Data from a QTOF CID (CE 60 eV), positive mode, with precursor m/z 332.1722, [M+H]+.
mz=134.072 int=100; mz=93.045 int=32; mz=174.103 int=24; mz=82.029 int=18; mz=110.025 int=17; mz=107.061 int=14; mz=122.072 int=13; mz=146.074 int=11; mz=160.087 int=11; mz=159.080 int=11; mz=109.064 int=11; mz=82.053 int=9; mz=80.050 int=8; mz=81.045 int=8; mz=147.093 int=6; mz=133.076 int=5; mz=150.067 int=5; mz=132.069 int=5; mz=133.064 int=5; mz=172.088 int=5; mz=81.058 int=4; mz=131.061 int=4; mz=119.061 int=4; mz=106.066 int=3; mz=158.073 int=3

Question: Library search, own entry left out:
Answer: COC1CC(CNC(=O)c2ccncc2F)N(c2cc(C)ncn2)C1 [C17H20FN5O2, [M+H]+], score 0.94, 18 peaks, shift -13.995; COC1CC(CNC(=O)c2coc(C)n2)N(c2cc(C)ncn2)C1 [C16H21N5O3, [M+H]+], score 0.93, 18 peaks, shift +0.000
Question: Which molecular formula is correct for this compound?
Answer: C16H21N5O3
Question: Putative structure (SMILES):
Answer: c1(N2CC(OC)CC2CNC(=O)c2cc(C)no2)cc(C)ncn1
